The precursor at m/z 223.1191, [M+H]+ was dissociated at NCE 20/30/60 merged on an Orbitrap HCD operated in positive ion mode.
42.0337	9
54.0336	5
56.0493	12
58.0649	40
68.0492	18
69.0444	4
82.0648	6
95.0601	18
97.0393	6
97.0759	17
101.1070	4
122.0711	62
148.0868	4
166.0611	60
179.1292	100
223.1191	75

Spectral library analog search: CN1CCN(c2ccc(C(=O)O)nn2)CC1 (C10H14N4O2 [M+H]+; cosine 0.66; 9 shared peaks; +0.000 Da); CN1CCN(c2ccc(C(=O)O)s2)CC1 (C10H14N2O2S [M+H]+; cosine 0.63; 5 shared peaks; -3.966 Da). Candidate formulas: C10H14N4O2 (+0.7 ppm), C10H22OS2 (+2.8 ppm), C7H15FN4O3 (-4.5 ppm), C5H15ClN8 (+4.5 ppm). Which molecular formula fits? C10H14N4O2. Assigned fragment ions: 179.1292 C9H15N4+, 166.0611 C7H8N3O2+, 122.0711 C6H8N3+. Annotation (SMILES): c1(C(=O)O)cnc(N2CCN(C)CC2)cn1.
